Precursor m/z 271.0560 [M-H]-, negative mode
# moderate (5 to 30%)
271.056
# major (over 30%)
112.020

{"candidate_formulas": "C11H13FN2O3S (+0.7 ppm), C10H15ClF2O4 (+2.1 ppm), C7H12N8S2 (+2.4 ppm), C11H11ClF2N4 (-2.8 ppm); 22 CHNOPSFCl formulas within 5 ppm", "formula": "C11H13FN2O3S", "groups": "amide, sulfonamide, pyridine, aryl fluoride", "smiles": "O=C(NS(=O)(=O)c1ccc(F)cn1)C1CCCC1", "instrument": "Orbitrap ID-X", "collision_energy": "NCE 30%"}
